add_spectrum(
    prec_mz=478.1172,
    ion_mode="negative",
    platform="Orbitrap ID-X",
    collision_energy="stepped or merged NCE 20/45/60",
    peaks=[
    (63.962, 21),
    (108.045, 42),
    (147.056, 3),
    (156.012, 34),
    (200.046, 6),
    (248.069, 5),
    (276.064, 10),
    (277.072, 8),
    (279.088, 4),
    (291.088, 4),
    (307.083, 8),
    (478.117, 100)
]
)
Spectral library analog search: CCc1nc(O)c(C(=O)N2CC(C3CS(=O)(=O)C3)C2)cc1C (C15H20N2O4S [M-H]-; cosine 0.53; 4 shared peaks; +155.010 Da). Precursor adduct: [M-H]-. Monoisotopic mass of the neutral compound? 479.1263. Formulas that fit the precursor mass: C25H18N7O2P (-3.1 ppm), C23H21N5O5S (-3.9 ppm), C13H26ClN5O12 (-4.5 ppm); 178 CHNOPSFCl formulas within 5 ppm. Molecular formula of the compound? C23H21N5O5S. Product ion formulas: 277.072 C15H9N4O2-, 156.012 C6H6NO2S-, 63.962 O2S-. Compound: Avosentan. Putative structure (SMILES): COc1ccccc1Oc1c(NS(=O)(=O)c2ccc(C)cn2)nc(-c2ccncc2)nc1OC.
